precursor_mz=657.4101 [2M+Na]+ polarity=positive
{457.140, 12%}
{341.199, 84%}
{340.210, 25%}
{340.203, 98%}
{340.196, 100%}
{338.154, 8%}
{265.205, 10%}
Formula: C18H27N3O2
Rdbe: 7
Instrument: Bruker timsTOF Pro 2
Collision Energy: 40 eV
Ccs: 267.0
